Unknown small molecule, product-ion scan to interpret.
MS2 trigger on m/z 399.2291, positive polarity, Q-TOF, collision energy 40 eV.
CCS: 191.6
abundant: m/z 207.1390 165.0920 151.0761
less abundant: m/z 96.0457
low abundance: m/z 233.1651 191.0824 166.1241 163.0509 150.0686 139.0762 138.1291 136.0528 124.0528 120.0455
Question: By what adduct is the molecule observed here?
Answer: [M+H]+
Question: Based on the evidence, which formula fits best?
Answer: C23H30N2O4
Question: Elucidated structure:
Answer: CCC(CC)(C(=O)N1CCC(Oc2cccnc2)C1)c1ccc(OC)c(OC)c1
